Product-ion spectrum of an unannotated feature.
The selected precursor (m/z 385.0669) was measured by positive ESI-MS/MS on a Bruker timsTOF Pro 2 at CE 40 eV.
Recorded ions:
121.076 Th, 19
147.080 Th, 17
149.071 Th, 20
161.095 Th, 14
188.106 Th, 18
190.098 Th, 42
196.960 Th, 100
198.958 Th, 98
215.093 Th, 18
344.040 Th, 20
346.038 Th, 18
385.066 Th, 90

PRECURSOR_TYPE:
[M+H]+
Predicted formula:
C18H17BrN4O
What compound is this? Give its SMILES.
Cc1ccc(Br)c(C(=O)Nc2ccc(-n3nc(C)cc3C)nc2)c1
